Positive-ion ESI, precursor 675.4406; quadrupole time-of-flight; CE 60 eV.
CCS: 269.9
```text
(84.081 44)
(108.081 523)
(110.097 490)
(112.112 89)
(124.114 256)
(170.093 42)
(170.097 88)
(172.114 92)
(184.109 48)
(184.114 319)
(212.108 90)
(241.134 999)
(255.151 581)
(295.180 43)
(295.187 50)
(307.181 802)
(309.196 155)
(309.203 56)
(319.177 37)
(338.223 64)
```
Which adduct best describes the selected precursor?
[2M+H]+
Q: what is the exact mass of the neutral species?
337.2154
MolecularFormula:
C21H27N3O
Which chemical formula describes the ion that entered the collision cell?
C42H55N6O2+
Interpreted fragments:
307.181 C20H23N2O+; 255.151 C16H19N2O+; 241.134 C15H17N2O+; 184.114 C13H14N+; 172.114 C12H14N+; 124.114 C8H14N+; 110.097 C7H12N+; 108.081 C7H10N+
Structure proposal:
CCN(C(=O)CN1CCC2(CCN2)CC1)c1cccc2ccccc12
